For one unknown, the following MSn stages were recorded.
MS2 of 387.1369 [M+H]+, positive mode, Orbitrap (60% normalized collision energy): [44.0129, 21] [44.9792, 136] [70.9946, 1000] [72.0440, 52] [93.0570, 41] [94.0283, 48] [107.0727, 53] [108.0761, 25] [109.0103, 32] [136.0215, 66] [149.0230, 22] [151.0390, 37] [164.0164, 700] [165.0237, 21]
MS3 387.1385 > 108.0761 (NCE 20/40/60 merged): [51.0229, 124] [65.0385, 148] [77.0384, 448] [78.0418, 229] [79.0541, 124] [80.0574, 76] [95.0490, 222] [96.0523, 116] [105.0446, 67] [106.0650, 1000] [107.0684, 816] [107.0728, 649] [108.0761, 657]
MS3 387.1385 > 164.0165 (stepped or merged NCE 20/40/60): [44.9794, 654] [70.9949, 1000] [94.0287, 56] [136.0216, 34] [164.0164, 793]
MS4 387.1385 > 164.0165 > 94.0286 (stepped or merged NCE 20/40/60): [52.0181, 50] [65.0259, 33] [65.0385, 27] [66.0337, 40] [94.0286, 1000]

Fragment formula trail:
C20H23N2O4S+ -(C12H17NO3)-> C8H6NOS+
Formula	C20H22N2O4S
Smiles	CCN(CC)C(=O)c1ccc(OCc2csc(-c3ccco3)n2)c(OC)c1
